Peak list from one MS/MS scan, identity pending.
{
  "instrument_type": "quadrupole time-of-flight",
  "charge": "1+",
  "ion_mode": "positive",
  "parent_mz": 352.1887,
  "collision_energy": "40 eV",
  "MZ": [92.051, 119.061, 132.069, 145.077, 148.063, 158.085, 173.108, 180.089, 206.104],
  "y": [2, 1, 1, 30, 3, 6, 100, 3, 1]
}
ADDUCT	[M+H]+
FORMULA	C18H21N7O
SMILES	CCn1c(C(C)Nc2cc(COC)nc3ncnn23)nc2ccccc21
NAME	N-[1-(1-ethyl-1H-1,3-benzodiazol-2-yl)ethyl]-5-(methoxymethyl)-[1,2,4]triazolo[1,5-a]pyrimidin-7-amine
